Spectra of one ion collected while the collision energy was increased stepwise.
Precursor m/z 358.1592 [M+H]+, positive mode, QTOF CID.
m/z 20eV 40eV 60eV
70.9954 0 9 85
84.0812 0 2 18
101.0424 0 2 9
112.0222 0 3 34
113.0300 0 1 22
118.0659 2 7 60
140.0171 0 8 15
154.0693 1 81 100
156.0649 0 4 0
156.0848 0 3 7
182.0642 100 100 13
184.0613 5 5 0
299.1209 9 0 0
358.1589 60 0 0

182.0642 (C9H12NOS+) dominates at low energy and 154.0693 (C8H12NS+) at high energy.
Question: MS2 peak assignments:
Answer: 182.0642 C9H12NOS+, 154.0693 C8H12NS+, 140.0171 C6H6NOS+, 118.0659 C8H8N+, 113.0300 C5H7NS+, 112.0222 C5H6NS+
Question: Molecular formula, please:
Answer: C19H23N3O2S
Question: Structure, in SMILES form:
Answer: CNC(=O)C1Cc2ccccc2N1C(=O)c1sc(CC(C)C)nc1C
